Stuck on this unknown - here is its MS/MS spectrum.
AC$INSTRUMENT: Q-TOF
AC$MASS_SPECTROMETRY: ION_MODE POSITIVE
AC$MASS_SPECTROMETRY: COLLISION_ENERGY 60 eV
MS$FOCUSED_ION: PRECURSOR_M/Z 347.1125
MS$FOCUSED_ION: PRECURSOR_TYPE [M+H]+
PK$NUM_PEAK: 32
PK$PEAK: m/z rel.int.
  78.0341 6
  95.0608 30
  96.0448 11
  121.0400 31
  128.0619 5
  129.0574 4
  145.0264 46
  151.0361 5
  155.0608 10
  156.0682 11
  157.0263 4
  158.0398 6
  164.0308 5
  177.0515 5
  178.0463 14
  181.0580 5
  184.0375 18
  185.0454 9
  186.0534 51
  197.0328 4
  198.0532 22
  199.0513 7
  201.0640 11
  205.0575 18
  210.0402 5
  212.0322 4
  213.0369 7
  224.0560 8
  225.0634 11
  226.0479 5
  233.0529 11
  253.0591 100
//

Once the [M+H]+ adduct is accounted for, M = 347.1125 - 1.0073 = 346.1052 Da.
91 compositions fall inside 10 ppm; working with C17H13F3N4O (+3.1 ppm; RDBE 12).
Explained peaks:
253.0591 C12H8F3N2O+, loss of C5H6N2
233.0529 C12H7F2N2O+, loss of C5H7FN2
205.0575 C11H7F2N2+, loss of C6H7FN2O
156.0682 C10H8N2+, loss of C7H6F3N2O
145.0264 C7H4F3+, loss of C10H10N4O
121.0400 C6H5N2O+, loss of C11H9F3N2
95.0608 C5H7N2+, loss of C12H7F3N2O
Compound: Cc1c(C(=O)Nc2cccnc2)cnn1-c1cccc(C(F)(F)F)c1; Formula: C17H13F3N4O
